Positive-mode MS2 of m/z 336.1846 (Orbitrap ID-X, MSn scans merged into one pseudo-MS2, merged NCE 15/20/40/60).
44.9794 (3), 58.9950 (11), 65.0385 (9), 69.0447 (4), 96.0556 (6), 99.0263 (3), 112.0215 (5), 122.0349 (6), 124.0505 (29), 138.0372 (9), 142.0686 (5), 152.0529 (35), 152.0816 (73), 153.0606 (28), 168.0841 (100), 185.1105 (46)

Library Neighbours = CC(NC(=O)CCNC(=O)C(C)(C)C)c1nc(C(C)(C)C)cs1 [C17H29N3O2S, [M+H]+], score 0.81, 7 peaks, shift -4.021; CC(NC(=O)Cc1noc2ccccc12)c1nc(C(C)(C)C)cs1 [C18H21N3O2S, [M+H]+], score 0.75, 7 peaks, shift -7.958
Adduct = [M+H]+
Neutral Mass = 335.1780
Formula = C16H25N5OS
Smiles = c1(CC)cc(NC(=O)NC(C)c2nc(C(C)(C)C)cs2)n(C)n1
Name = 1-[1-(4-tert-butyl-1,3-thiazol-2-yl)ethyl]-3-(3-ethyl-1-methyl-1H-pyrazol-5-yl)urea
